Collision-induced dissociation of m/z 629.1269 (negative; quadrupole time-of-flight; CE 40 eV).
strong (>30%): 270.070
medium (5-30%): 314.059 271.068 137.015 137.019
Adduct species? [2M-H]-
Provide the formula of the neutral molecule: C15H13N3O3S
Which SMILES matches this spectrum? c1c(CC(=O)NC(C(=O)O)c2ccccc2)nc2sccn12
Exam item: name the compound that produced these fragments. (2S)-2-(2-{imidazo[2,1-b][1,3]thiazol-6-yl}acetamido)-2-phenylacetic acid
